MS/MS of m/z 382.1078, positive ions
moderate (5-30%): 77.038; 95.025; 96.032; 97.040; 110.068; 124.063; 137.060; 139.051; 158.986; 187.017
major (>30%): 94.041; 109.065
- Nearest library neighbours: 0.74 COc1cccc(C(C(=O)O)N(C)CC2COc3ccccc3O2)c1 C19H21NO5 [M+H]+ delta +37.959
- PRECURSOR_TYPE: [M+H]+
- Candidate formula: C16H19N3O6S
- Looking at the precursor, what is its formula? C16H20N3O6S+
- Best-matching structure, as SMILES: N(C(CC(=O)O)c1cccc(OC)c1)S(=O)(=O)c1cnn2c1OCCC2
- Instrument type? Bruker timsTOF Pro 2
- Which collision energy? 60 eV
- CCS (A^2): 182.0
